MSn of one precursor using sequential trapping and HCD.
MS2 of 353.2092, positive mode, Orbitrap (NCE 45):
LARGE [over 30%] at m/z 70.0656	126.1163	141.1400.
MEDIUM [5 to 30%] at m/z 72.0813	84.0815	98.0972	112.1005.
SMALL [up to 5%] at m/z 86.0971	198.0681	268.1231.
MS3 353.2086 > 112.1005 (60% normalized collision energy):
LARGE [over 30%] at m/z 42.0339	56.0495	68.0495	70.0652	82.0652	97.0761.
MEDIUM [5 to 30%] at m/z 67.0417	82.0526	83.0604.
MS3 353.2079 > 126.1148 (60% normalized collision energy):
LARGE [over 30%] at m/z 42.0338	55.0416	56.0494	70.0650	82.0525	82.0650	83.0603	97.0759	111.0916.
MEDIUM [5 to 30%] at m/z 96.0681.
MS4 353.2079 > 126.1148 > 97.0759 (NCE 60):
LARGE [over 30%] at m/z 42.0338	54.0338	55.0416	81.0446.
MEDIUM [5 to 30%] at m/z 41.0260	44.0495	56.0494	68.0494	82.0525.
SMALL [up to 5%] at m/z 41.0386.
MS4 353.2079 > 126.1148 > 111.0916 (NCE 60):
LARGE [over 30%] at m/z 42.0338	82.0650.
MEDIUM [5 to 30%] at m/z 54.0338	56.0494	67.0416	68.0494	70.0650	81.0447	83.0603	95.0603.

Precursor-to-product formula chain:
C19H25N6O+ -(C13H13N4O)-> C6H12N2+
C19H25N6O+ -(C12H11N4O)-> C7H14N2+ -(C2H5)-> C5H9N2+
C19H25N6O+ -(C12H11N4O)-> C7H14N2+ -(CH3)-> C6H11N2+
Determine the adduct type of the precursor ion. [M+H]+. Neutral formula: C19H24N6O. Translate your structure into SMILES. CCN1CCN(Cc2nc3c(cnn3-c3ccccc3)c(=O)[nH]2)CC1C.
